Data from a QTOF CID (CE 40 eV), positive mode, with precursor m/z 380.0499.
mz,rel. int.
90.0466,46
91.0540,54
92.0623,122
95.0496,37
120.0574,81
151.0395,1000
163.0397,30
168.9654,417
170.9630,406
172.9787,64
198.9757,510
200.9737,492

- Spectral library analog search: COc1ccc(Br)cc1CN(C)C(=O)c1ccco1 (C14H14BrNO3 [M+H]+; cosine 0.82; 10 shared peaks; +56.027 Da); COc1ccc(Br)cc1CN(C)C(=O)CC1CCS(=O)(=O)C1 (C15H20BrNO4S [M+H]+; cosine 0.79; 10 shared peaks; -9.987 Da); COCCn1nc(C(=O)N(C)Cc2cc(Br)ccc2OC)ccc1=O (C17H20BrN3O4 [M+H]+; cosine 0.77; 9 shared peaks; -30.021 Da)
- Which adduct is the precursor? [M+H]+
- From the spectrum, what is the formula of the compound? C17H18BrNO4
- Predicted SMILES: COc1ccc(C(=O)N(C)Cc2cc(Br)ccc2OC)c(O)c1
- Identify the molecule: N-[(5-bromo-2-methoxyphenyl)methyl]-2-hydroxy-4-methoxy-N-methylbenzamide
